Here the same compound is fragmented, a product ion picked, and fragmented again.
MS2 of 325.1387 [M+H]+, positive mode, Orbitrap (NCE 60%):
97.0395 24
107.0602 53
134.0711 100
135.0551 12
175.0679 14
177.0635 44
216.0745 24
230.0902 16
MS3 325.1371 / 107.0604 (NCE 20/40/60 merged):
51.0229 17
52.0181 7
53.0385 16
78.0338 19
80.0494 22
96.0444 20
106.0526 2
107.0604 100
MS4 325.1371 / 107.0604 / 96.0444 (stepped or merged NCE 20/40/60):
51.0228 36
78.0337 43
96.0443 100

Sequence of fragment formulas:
C14H16F3N6+, minus C8H9F3N4 gives C6H7N2+
Q: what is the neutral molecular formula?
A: C14H15F3N6
Q: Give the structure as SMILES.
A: n1c(C(F)(F)F)cc(N(C)C2CN(c3cnccn3)C2)nc1C
